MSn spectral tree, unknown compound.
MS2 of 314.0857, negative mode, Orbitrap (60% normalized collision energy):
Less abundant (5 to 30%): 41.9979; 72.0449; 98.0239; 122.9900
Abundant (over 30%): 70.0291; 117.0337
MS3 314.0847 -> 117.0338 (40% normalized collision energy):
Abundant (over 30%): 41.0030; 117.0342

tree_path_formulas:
C17H16NO3S- -(C9H11NO2S)-> C8H5O-
Adduct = [M-H]-
Formula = C17H17NO3S
Smiles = c12ccccc1cc(C(C)(O)CNC(=O)Cc1ccsc1)o2
